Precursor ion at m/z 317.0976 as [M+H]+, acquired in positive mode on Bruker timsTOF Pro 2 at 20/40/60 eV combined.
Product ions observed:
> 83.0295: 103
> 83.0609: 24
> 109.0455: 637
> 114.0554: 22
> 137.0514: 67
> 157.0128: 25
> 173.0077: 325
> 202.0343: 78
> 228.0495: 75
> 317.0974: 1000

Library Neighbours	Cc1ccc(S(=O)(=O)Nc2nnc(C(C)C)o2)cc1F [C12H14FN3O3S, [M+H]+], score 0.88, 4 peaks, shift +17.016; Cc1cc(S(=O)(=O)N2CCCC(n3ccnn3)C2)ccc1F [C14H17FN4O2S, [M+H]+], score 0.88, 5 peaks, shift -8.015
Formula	C13H17FN2O4S
Precursor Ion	C13H18FN2O4S+
Fragments	202.0343 C8H9FNO2S+, 173.0077 C7H6FO2S+, 109.0455 C7H6F+
Smiles	COCC(=O)NC1CN(S(=O)(=O)c2ccc(F)c(C)c2)C1
